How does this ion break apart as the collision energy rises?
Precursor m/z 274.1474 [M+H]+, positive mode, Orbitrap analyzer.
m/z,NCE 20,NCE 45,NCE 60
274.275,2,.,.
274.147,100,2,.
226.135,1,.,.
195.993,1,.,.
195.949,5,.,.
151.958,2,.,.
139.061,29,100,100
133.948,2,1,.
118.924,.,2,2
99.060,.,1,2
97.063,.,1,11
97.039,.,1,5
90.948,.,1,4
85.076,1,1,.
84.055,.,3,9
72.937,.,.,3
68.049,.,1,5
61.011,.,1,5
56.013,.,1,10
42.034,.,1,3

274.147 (C11H18F2N5O+) dominates at low energy and 139.061 (C5H7N4O+) at high energy.
Question: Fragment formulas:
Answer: 139.061 C5H7N4O+; 97.063 C4H7N3+
Question: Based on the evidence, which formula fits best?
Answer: C11H17F2N5O
Question: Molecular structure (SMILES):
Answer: Cn1nncc1CNC(=O)NC1CCC(F)(F)CC1
